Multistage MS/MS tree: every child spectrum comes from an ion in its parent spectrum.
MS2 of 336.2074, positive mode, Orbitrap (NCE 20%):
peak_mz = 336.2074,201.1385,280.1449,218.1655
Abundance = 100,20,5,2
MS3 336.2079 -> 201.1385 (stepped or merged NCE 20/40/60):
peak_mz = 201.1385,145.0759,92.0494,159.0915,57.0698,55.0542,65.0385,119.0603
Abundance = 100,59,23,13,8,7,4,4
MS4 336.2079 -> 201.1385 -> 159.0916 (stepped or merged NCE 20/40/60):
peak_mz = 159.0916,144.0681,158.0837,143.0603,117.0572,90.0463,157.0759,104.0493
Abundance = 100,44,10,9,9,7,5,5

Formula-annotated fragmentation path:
C21H26N3O+ -(C8H9NO)-> C13H17N2+ -(C3H6)-> C10H11N2+
Q: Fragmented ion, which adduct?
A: [M+H]+
Q: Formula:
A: C21H25N3O
Q: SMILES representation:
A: CC(C)Cn1c(C(C)NC(=O)Cc2ccccc2)nc2ccccc21
